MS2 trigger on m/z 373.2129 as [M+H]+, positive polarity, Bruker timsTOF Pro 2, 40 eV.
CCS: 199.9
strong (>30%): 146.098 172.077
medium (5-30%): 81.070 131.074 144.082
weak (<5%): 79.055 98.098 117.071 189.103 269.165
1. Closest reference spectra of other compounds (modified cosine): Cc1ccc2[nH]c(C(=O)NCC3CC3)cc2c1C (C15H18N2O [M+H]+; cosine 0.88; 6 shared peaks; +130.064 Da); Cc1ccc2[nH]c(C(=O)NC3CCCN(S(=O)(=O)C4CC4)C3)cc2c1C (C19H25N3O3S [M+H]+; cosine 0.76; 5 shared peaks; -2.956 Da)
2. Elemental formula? C21H28N2O4
3. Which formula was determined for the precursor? C21H29N2O4+
4. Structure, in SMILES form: CCOC(=O)COC1CCC(NC(=O)c2cc3c(C)c(C)ccc3[nH]2)CC1
